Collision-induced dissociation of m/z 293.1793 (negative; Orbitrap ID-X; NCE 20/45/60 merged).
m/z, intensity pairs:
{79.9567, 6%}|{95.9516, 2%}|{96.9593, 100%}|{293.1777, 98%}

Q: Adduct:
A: [M-H]-
Q: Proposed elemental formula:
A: C14H30O4S
Q: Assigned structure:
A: S(=O)(=O)(O)OCCCCCCCCCCCCCC
Q: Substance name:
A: myristyl sulfate
